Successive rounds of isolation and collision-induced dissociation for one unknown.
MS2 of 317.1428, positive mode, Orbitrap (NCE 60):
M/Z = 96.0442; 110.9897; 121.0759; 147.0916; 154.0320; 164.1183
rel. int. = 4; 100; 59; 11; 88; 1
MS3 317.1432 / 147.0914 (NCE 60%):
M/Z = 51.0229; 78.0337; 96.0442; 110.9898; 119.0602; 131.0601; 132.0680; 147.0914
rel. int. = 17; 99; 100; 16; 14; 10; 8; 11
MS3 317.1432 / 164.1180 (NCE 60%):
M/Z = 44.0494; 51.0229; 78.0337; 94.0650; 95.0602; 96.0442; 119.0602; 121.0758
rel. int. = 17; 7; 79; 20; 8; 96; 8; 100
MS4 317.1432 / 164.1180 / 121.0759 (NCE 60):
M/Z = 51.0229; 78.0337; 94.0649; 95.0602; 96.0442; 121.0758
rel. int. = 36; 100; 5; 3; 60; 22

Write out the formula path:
C16H21N4OS+, minus C7H10N2OS gives C9H11N2+
C16H21N4OS+, minus C7H7NOS gives C9H14N3+, minus C2H5N gives C7H9N2+
ADDUCT	[M+H]+
FORMULA	C16H20N4OS
SMILES	C1CN(c2ccccn2)CCN1CCNC(=O)c1cccs1
